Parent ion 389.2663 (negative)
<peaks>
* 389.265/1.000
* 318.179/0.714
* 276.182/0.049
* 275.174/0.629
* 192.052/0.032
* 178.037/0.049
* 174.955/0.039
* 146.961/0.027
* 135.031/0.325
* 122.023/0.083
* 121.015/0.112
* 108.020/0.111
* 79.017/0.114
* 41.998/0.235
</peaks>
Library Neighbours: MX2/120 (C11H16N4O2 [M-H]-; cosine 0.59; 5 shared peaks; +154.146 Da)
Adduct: [M-H]-
Candidate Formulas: C15H35ClN10 (+0.3 ppm), C25H36F2O (+0.4 ppm), C15H34F4N6O (+1.4 ppm), C20H34N6O2 (-1.9 ppm), C17H35FN6O3 (-4.8 ppm); 14 CHNOPSFCl formulas within 5 ppm
Formula: C20H34N6O2
Fragments: 318.179 C15H22N6O2-, 276.182 C14H22N5O-, 178.037 C6H4N5O2-, 135.031 C5H3N4O-, 41.998 CNO-
Diagnostic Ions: 41.998 = cyanate
Smiles: CCCC(C)Oc1nc(N)c2[nH]c(=O)n(CCCCCN3CCCCC3)c2n1
Instrument: Orbitrap ID-X, MSn scans merged into one pseudo-MS2
Collision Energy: NCE 20/40/45/60 merged
